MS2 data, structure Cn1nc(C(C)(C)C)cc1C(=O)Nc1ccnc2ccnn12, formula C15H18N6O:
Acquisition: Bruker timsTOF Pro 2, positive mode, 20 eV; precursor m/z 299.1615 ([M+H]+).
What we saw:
(161.0466, 56)
(165.1030, 999)
(299.1623, 718)
Ion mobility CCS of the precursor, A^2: 179.6
